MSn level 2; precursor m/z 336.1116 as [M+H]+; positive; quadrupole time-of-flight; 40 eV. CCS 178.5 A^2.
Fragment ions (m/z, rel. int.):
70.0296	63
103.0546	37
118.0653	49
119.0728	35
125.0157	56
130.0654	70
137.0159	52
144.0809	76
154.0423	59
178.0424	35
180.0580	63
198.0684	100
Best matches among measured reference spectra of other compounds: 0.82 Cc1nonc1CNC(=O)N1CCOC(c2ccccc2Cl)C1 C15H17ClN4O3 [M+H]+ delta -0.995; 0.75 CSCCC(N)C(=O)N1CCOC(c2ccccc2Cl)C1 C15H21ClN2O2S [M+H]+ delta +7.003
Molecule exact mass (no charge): 335.1037
Which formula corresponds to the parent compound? C16H18ClN3O3
What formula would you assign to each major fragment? 198.0684 C10H13ClNO+; 180.0580 C10H11ClN+; 144.0809 C10H10N+; 130.0654 C9H8N+; 70.0296 C3H4NO+
How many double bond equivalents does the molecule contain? 9
Structure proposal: Cc1noc(C)c1NC(=O)N1CCOC(c2ccccc2Cl)C1
